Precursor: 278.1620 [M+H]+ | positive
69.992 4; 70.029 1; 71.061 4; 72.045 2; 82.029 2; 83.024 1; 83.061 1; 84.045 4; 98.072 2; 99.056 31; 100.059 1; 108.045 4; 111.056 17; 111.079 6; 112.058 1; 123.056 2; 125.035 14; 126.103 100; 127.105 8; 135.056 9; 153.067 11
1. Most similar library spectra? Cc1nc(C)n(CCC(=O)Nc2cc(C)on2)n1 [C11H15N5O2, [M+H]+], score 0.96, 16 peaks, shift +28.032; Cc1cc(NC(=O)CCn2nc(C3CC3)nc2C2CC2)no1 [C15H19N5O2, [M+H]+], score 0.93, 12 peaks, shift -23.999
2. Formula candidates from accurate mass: C11H24N3O3P (-2.9 ppm), C13H19N5O2 (+3.1 ppm), C12H24ClN3O2 (-3.5 ppm), C8H20ClN9 (+6.1 ppm); 9 CHNOPSFCl formulas within 10 ppm
3. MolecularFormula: C13H19N5O2
4. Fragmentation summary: 153.067 C7H9N2O2+, 135.056 C7H7N2O+, 126.103 C6H12N3+, 125.035 C5H5N2O2+, 111.056 C5H7N2O+, 99.056 C4H7N2O+, 84.045 C4H6NO+, 71.061 C3H7N2+
5. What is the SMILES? CCc1nc(CC)n(CCC(=O)Nc2cc(C)on2)n1
6. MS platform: Bruker timsTOF Pro 2
7. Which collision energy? 40 eV
8. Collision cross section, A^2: 166.2
